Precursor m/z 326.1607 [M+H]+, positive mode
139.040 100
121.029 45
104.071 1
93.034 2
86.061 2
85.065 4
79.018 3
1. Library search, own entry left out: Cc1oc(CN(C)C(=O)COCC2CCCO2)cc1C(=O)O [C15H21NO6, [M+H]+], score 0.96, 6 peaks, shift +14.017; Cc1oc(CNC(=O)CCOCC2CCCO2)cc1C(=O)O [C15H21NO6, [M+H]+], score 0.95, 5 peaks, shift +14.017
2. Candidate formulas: C12H20ClN9 (+1.2 ppm), C16H23NO6 (+2.7 ppm), C9H20FN7O5 (+7.5 ppm), C9H24ClN9S (-9.1 ppm); 28 CHNOPSFCl formulas within 10 ppm
3. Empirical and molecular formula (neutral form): C16H23NO6
4. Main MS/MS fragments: 139.040 C7H7O3+; 121.029 C7H5O2+; 85.065 C5H9O+
5. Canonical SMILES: Cc1oc(CN(C)C(=O)CCOCC2CCCO2)cc1C(=O)O
6. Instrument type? Bruker timsTOF Pro 2
7. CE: 40 eV
8. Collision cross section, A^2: 178.0
